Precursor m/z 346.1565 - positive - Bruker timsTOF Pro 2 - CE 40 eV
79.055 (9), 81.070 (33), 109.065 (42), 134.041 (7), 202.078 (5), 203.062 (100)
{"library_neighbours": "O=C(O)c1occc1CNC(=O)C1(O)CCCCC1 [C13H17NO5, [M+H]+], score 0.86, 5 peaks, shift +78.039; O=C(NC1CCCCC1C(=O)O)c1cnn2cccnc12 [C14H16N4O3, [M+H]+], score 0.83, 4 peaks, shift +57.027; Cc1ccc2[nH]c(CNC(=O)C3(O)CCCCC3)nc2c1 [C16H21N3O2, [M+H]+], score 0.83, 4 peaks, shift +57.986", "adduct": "[M+H]+", "neutral_mass": "345.1489", "formula": "C18H20FN3O3", "smiles": "Cn1nc(C(=O)NC2CCCCC2C(=O)O)cc1-c1ccc(F)cc1"}
